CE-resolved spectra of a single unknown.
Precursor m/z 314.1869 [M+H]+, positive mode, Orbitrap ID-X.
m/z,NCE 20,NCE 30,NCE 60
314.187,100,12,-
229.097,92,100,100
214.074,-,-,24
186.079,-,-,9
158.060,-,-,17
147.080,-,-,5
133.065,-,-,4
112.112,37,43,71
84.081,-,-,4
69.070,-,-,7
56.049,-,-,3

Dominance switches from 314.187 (C18H24N3O2+) to 229.097 (C13H13N2O2+) across the collision energy range.
{"formula": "C18H23N3O2", "smiles": "COc1ccc(-c2cc(=O)n(CCN3CCCCC3)cn2)cc1"}
